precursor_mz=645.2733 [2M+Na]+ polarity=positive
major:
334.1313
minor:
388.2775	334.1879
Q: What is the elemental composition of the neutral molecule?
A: C13H21N5O2S
Q: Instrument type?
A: Bruker timsTOF Pro 2
Q: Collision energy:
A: 40 eV
Q: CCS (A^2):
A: 256.9
